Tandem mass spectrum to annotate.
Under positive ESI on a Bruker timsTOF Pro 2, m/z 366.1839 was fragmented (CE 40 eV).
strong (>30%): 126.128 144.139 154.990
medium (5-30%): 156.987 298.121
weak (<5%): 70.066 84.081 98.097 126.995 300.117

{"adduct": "[M+H]+", "fragments": "154.990 C7H4ClO2+, 144.139 C8H18NO+, 126.128 C8H16N+", "formula": "C20H28ClNO3", "smiles": "CCCC1(CO)CCN(C(=O)c2cc(Cl)ccc2OC2CCCC2)C1", "name": "{1-[5-chloro-2-(cyclopentyloxy)benzoyl]-3-propylpyrrolidin-3-yl}methanol"}
